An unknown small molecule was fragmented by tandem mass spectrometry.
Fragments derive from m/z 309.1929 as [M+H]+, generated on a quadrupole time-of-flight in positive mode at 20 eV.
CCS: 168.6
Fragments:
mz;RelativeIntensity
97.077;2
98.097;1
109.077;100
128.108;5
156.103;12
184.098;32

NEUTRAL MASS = 308.1848
FRAGMENTS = 184.098 C9H14NO3+, 156.103 C8H14NO2+, 109.077 C6H9N2+
FORMULA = C15H24N4O3
RDBE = 6
SMILES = COC1CCCCN(CC(=O)NCc2cn(C)nc2C)C1=O
